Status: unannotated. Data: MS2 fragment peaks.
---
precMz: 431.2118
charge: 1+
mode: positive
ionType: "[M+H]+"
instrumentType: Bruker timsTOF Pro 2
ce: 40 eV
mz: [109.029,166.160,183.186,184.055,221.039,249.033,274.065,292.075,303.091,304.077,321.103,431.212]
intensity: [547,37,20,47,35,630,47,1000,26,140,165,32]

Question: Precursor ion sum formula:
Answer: C22H31N4O3S+
Question: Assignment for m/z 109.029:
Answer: C6H5O2+
Question: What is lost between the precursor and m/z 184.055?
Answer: C15H21NO2
Question: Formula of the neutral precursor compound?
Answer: C22H30N4O3S
Question: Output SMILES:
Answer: Cc1occc1C(=O)Nc1nc(CC(=O)NCCN2CC=C(C(C)(C)C)CC2)cs1
